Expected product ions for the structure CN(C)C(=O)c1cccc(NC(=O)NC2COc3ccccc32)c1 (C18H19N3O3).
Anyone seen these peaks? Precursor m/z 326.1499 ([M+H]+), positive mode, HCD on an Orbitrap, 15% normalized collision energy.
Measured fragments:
119.0492	9	C8H7O+
163.0503	16	C8H7N2O2+
191.0816	13	C10H11N2O2+
208.1082	100	C10H14N3O2+
